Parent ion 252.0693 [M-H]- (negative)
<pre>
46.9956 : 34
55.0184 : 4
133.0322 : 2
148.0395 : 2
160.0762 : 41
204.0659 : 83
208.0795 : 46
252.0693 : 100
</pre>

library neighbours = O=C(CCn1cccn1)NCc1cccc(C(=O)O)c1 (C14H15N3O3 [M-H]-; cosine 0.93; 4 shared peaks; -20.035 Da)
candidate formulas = C7H16ClN5OS (+0.7 ppm), C12H15NO3S (-2.7 ppm), C10H9F2N5O (-3.7 ppm); 7 CHNOPSFCl formulas within 5 ppm
formula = C12H15NO3S
fragments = 208.0795 C11H14NOS-; 204.0659 C11H10NO3-; 160.0762 C10H10NO-; 55.0184 C3H3O-; 46.9956 CH3S-
neutral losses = CO2 (carbon dioxide) to 208.0795, CH4S (methanethiol) to 204.0659
rdbe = 6
smiles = S(C)CC(C)C(=O)Nc1ccc(C(=O)O)cc1
instrument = Orbitrap ID-X
collision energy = 20% (normalized)
